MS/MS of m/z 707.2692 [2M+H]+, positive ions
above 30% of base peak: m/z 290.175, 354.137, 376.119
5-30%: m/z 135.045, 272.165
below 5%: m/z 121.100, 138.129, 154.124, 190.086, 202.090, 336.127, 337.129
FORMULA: C17H23NO5S
PRECURSOR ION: C34H47N2O10S2+
RDBE: 7
GROUPS: carboxylic acid; sulfonamide; benzene ring
SMILES: c1c(CS(=O)(=O)NCC2CCC3(CCCC3)O2)cccc1C(=O)O
INSTRUMENT: Bruker timsTOF Pro 2
COLLISION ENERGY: stepped 20/40/60 eV
CCS: 246.7
